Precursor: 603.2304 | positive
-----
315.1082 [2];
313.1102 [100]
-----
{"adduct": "[2M+Na]+", "formula": "C14H18N4OS", "fragments": "313.1102 C14H18N4NaOS+", "instrument": "Bruker timsTOF Pro 2", "collision_energy": "20 eV", "ccs": "240.7"}
